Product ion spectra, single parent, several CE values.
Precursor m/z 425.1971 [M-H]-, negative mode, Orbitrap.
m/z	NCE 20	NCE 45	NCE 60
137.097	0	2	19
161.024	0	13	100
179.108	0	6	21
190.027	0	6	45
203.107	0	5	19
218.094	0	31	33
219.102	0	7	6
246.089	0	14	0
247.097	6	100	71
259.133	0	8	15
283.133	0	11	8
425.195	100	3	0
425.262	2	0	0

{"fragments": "247.097 C14H15O4-; 246.089 C14H14O4-; 218.094 C13H14O3-; 203.107 C13H15O2-; 190.027 C10H6O4-; 179.108 C11H15O2-; 161.024 C9H5O3-; 137.097 C9H13O-", "formula": "C25H30O6", "class": "Isocoumarins and derivatives", "smiles": "CCCCCc1cc2cc(O)cc(Oc3c(O)cc(O)cc3CCCCC)c2c(=O)o1"}
